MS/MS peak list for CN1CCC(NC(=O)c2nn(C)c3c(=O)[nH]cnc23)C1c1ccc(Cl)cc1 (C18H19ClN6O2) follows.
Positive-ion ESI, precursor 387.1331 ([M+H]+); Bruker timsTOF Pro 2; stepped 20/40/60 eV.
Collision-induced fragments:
strong (>30%): 387.1336 194.0730 177.0415
medium (5-30%): 344.0918 159.1046 158.0967 151.0315 116.0622 115.0548
weak (<5%): 208.0833 192.0584 180.0581 157.0891 128.0622 125.0154
CCS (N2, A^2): 197.2
